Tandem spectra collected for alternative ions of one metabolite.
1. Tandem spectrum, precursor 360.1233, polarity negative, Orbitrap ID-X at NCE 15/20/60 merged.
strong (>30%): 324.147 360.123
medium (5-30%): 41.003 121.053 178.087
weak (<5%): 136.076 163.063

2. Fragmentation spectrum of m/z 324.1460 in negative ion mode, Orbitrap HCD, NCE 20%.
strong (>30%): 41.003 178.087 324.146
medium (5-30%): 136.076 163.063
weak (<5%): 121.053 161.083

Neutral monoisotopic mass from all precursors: 325.1539 from 360.1233 as [M+Cl]-; 325.1533 from 324.1460 as [M-H]-.
1. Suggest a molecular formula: C17H19N5O2
2. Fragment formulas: from the [M-H]- precursor, 178.087 C10H12NO2-, 161.083 C8H9N4-, 136.076 C8H10NO-, 41.003 C2HO-
3. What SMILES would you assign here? COc1ccc(NC(=O)CCNc2cnc3cnccn23)c(C)c1
4. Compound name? 3-({IMIDAZO[1,2-A]PYRAZIN-3-YL}AMINO)-N-(4-METHOXY-2-METHYLPHENYL)PROPANAMIDE
